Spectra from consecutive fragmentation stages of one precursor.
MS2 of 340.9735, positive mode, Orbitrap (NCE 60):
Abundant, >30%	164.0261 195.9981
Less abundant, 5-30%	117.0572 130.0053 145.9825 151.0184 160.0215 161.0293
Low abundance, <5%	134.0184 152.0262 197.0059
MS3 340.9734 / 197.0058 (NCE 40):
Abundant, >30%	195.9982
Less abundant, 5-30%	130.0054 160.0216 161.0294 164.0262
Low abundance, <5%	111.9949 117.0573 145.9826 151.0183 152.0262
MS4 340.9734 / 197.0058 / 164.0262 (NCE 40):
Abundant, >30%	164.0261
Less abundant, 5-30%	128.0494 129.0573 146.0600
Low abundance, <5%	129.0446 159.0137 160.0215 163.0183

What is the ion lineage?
C14H11Cl2N2S2+, minus C5H3ClNS gives C9H8ClNS+, minus HS gives C9H7ClN+
Question: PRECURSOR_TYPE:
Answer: [M+H]+
Question: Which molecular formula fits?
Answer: C14H10Cl2N2S2
Question: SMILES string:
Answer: c1cc(SCC#CCSc2ccc(Cl)cn2)ncc1Cl
